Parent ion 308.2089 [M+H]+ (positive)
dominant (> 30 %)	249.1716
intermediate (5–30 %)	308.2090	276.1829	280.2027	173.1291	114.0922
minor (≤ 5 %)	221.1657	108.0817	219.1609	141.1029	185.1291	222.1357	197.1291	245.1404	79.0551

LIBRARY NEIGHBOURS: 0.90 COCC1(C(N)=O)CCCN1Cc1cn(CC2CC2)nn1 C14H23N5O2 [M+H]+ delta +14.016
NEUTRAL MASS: 307.2008
CANDIDATE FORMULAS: C12H26FN5O3 (-1.1 ppm), C15H25N5O2 (+2.6 ppm), C13H30N3O3P (-2.8 ppm), C14H29NO6 (+7.0 ppm), C10H23F2N9 (-9.2 ppm); 9 CHNOPSFCl formulas within 10 ppm
FORMULA: C15H25N5O2
NEUTRAL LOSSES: CH4O (methanol) to 276.1829
GROUPS: amide, methoxy, tertiary amine, pyrrolidine
SMILES: CNC(=O)C1(COC)CCCN1Cc1cn(CC2CC2)nn1
NAME: 1-{[1-(cyclopropylmethyl)-1H-1,2,3-triazol-4-yl]methyl}-2-(methoxymethyl)-N-methylpyrrolidine-2-carboxamide
INSTRUMENT: Bruker timsTOF Pro 2
COLLISION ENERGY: 20 eV
CCS: 175.7
